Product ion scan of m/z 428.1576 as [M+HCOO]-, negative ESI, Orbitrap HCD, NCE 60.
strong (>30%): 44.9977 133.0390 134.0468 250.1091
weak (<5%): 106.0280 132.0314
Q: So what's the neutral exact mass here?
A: 383.1594
Q: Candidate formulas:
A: C19H21N5O4 (+0.1 ppm), C13H26ClF4N3O3 (-1.3 ppm), C16H30FNO4S2 (-1.6 ppm), C13H30N5O2PS2 (+4.0 ppm); 40 CHNOPSFCl formulas within 5 ppm
Q: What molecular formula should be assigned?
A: C19H21N5O4
Q: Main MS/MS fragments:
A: 134.0468 C5H4N5-; 133.0390 C5H3N5-
Q: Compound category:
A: Purine nucleosides
Q: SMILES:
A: OCC1OC(n2cnc3c(NC4CCc5ccccc54)ncnc32)C(O)C1O
